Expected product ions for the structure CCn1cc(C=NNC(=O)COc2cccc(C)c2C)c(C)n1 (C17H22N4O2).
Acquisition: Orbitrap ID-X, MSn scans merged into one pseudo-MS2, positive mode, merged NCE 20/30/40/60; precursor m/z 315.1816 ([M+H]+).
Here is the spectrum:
107.0603, 26 C6H7N2+
108.0555, 58 C5H6N3+
109.0634, 48 C5H7N3+
137.0947, 38 C7H11N3+
163.0866, 47 C9H11N2O+
165.1135, 100 C8H13N4+
193.1084, 32 C9H13N4O+
315.1816, 70 C17H23N4O2+
